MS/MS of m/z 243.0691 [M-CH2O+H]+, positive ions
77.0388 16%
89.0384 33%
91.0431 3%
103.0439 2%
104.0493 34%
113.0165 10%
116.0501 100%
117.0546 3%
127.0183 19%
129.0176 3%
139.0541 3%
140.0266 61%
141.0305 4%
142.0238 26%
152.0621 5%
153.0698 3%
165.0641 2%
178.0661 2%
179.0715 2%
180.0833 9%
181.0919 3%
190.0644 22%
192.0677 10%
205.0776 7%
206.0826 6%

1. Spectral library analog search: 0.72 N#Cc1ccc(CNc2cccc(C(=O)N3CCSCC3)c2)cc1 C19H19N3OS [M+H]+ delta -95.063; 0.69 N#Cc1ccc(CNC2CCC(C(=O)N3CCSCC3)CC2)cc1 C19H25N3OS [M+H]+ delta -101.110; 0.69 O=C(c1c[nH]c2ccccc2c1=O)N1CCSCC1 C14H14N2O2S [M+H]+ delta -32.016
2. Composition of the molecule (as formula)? C15H13ClN2O
3. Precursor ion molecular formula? C14H12ClN2+
4. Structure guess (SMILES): C(Nc1cc(CO)ccc1Cl)c1cccc(C#N)c1
5. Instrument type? Bruker timsTOF Pro 2
6. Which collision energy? 40 eV
7. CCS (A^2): 170.5
